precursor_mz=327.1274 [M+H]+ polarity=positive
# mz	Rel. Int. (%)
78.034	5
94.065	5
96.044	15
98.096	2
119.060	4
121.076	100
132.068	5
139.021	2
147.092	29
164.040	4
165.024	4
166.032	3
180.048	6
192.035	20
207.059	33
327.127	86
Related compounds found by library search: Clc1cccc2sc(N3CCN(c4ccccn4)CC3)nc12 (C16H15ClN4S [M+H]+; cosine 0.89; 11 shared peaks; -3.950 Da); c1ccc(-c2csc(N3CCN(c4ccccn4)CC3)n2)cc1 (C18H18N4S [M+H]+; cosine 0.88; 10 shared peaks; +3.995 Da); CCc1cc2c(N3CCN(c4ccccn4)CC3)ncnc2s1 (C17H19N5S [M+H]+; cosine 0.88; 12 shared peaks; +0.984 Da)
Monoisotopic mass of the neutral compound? 326.1201
Molecular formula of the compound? C17H18N4OS
Which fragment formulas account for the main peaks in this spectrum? 207.059 C10H11N2OS+, 147.092 C9H11N2+, 121.076 C7H9N2+
Output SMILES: COc1ccc2sc(N3CCN(c4ccccn4)CC3)nc2c1
Instrument: Orbitrap ID-X
CE: NCE 20/30/45/60 merged
